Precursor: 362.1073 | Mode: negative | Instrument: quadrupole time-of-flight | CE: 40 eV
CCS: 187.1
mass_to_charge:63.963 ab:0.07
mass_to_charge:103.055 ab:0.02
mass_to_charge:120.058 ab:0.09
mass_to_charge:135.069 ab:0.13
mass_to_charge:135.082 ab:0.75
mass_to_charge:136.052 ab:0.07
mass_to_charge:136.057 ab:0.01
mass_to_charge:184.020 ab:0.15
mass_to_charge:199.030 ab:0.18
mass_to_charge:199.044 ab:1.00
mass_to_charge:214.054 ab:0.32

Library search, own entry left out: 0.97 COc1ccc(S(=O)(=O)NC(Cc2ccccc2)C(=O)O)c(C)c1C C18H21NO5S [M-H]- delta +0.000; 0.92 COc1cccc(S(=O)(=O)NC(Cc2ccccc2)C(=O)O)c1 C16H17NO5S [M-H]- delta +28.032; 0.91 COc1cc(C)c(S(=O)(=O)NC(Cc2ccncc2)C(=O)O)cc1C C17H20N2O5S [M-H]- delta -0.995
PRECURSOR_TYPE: [M-H]-
Monoisotopic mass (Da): 363.1140
Provide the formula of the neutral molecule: C18H21NO5S
What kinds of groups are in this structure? carboxylic acid, methoxy, sulfonamide, benzene ring
What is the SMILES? COc1cc(C)c(S(=O)(=O)NC(Cc2ccccc2)C(=O)O)cc1C
